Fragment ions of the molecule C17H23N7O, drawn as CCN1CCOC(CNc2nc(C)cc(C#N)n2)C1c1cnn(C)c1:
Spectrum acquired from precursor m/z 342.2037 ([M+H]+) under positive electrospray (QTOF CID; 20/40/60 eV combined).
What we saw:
# high, over 30%
72.081 [C4H10N+] 109.076 [C6H9N2+] 125.071 [C6H9N2O+] 196.145 [C10H18N3O+] 208.145 [C11H18N3O+]
# mid, 5 to 30%
95.061 [C5H7N2+] 147.067 [C7H7N4+] 297.146 [C15H17N6O+]
